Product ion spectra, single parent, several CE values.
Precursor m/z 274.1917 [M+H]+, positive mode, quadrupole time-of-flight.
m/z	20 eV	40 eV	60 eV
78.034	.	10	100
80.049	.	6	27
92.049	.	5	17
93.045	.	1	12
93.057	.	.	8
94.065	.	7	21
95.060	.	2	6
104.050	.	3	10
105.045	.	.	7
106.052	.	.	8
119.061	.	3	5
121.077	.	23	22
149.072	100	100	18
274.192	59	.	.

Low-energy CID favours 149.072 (C8H9N2O+), whereas high-energy CID favours 78.034 (C5H4N+).
Formula: C16H23N3O
Smiles: CN(C)c1ncccc1C(=O)N1CC2CCCCC2C1
